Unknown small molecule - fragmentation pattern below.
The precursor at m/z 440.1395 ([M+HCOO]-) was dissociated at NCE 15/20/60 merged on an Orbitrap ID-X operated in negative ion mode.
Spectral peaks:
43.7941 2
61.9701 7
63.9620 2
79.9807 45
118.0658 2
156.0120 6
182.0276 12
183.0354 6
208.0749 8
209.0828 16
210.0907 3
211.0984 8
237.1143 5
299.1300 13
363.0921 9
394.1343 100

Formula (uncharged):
C20H21N5O2S
Give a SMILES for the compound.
CC(Nc1nc(-c2cccnc2)nc2c1CCC2)c1cccc(S(N)(=O)=O)c1
